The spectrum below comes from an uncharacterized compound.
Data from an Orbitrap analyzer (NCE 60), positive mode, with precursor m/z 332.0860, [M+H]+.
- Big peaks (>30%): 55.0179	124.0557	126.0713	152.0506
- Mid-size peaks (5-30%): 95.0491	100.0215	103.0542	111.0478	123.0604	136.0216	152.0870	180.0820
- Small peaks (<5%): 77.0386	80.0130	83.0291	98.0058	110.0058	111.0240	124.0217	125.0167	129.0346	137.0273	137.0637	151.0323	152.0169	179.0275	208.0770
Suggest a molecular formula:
C16H14FN3O2S
Give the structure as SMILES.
CN(C(=O)CCc1nc(-c2cccs2)no1)c1ccccc1F
